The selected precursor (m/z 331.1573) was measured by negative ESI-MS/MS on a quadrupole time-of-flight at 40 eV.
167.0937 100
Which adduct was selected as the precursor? [M-H]-. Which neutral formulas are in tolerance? C13H26F2O7 (-0.3 ppm), C17H21FN4O2 (-0.8 ppm), C15H26FN2O3P (-5.8 ppm), C17H24N4OS (-7.5 ppm); 42 CHNOPSFCl formulas within 10 ppm. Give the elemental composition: C17H21FN4O2. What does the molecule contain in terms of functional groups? amide; benzene ring; piperidine; aryl fluoride. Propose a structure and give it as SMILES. CC(CC(=O)N1CCCC(c2nc(=O)[nH][nH]2)C1)c1ccc(F)cc1. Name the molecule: 5-{1-[3-(4-fluorophenyl)butanoyl]piperidin-3-yl}-2,3-dihydro-1H-1,2,4-triazol-3-one.
